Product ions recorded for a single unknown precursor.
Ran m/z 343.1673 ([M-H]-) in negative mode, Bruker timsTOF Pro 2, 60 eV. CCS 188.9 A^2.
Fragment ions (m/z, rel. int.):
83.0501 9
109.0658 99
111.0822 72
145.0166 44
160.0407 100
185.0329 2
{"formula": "C19H24N2O4", "smiles": "CC1CCCCC1OCCNC(=O)c1ccc2c(c1)C(=O)N(C)C2=O"}
